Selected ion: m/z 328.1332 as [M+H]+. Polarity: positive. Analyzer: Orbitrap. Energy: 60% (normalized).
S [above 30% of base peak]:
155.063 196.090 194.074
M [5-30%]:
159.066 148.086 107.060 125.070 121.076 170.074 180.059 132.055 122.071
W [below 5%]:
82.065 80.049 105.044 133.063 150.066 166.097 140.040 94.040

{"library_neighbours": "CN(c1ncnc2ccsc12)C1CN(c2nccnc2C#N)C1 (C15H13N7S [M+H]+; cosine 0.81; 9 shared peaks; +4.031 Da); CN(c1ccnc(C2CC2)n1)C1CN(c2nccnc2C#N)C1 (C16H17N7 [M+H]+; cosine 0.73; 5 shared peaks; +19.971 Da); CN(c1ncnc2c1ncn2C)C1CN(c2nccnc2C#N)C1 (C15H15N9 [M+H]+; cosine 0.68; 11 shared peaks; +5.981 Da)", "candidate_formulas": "C14H19ClFN5O (-0.9 ppm), C15H17N7S (-2.1 ppm), C17H18ClN5 (+2.6 ppm); 27 CHNOPSFCl formulas within 5 ppm", "formula": "C15H17N7S", "smiles": "CSc1nc(C)cc(N(C)C2CN(c3nccnc3C#N)C2)n1"}
